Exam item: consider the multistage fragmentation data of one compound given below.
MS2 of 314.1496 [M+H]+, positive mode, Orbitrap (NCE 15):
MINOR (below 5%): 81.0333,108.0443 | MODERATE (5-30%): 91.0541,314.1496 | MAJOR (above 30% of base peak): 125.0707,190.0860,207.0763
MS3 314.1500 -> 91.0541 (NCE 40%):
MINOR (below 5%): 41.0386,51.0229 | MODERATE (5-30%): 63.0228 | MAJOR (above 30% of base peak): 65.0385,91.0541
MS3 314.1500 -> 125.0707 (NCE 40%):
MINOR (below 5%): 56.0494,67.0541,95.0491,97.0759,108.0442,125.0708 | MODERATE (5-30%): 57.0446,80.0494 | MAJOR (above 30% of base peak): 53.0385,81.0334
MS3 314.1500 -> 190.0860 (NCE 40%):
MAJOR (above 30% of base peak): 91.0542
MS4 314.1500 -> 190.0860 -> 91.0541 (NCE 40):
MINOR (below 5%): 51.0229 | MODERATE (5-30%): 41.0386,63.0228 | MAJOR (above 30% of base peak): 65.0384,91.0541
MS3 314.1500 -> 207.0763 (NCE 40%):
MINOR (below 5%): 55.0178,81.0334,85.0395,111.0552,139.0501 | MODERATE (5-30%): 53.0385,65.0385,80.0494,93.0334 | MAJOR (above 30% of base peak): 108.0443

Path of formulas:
C17H20N3O3+ -(C10H13N3O3)-> C7H7+
C17H20N3O3+ -(C11H11NO2)-> C6H9N2O+
C17H20N3O3+ -(C6H8N2O)-> C11H12NO2+ -(C4H5NO2)-> C7H7+
C17H20N3O3+ -(C7H9N)-> C10H11N2O3+
formula	C17H19N3O3
smiles	CC(=NNC(=O)CCC(=O)NCc1ccccc1)c1ccco1
